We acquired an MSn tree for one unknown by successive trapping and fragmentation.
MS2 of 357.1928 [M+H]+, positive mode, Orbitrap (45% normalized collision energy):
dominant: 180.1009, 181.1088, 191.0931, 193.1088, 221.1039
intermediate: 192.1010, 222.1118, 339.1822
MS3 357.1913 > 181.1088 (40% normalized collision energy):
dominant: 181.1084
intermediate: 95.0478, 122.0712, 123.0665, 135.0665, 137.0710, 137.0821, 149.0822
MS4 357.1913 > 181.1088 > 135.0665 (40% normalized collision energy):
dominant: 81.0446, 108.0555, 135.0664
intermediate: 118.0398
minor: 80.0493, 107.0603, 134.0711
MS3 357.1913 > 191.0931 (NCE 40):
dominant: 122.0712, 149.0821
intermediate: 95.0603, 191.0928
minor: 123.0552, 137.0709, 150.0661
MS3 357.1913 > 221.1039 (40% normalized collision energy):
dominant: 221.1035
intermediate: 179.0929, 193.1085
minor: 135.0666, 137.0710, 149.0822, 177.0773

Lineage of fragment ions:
C19H25N4O3+ -(C11H12O2)-> C8H13N4O+ -(C2H6O)-> C6H7N4+
C19H25N4O3+ -(C10H14O2)-> C9H11N4O+
C19H25N4O3+ -(C9H12O)-> C10H13N4O2+
Which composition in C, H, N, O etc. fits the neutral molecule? C19H24N4O3. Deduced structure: CC(C)c1ccc(OCC(=O)Nc2cc(N3CCOCC3)ncn2)cc1.
